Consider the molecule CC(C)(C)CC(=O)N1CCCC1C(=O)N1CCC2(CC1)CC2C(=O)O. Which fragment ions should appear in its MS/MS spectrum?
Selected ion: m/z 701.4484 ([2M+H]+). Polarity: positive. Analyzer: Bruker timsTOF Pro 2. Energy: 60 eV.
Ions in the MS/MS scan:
strong (>30%): 168.1391 196.1342
medium (5-30%): 70.0667 253.1550
weak (<5%): 99.0817
Ion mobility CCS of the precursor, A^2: 258.8
